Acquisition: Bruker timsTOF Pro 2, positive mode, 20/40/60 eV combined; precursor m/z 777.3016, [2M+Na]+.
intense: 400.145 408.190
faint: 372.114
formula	C19H21F2N3O3
precursor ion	C38H42F4N6NaO6+
